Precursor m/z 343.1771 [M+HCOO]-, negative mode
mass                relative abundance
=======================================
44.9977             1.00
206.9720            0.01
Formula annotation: C17H22N4O. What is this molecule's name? N-{[3-(4-cyclopentyl-1H-1,2,3-triazol-1-yl)phenyl]methyl}propanamide. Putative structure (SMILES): CCC(=O)NCc1cccc(-n2cc(C3CCCC3)nn2)c1. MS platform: Orbitrap ID-X. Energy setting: 15% (normalized).
